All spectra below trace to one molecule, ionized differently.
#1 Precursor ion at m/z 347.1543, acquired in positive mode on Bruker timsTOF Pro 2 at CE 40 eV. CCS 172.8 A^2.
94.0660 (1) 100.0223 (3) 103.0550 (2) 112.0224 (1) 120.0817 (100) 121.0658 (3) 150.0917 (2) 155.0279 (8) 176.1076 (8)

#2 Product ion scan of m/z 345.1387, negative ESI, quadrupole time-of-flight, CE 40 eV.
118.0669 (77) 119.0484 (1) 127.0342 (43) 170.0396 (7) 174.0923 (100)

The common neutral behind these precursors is 346.1470 from 347.1543 as [M+H]+, 346.1460 from 345.1387 as [M-H]-.
FORMULA: C17H22N4O2S
FRAGMENTS: from the [M+H]+ precursor, 176.1076 C11H14NO+, 155.0279 C6H7N2OS+, 120.0817 C8H10N+
SMILES: CCC(=O)Nc1ccc(C(C)NC(=O)NCc2scnc2C)cc1
NAME: N-{4-[1-({[(4-methyl-1,3-thiazol-5-yl)methyl]carbamoyl}amino)ethyl]phenyl}propanamide
